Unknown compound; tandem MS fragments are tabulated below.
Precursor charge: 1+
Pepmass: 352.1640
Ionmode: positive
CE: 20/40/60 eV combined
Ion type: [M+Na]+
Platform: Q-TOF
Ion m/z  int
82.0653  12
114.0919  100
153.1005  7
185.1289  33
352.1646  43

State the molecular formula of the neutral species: C18H23N3O3
Which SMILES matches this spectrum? CNC(=O)C1(COC)CCCN1Cc1cc(-c2ccccc2)on1
